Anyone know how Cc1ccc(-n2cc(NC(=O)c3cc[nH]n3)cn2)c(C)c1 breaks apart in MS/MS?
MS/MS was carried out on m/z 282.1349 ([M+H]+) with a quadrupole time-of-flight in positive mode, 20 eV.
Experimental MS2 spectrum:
LARGE (above 30% of base peak): [188.119 [C11H14N3+] 282.135 [C15H16N5O+]]
MEDIUM (5-30%): [95.024 [C4H3N2O+] 132.082 151.062 264.124 [C15H14N5+] 265.109 [C15H13N4O+]]
SMALL (below 5%): [124.051 171.092 [C11H11N2+] 214.098 [C12H12N3O+] 239.130]
CCS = 169.8
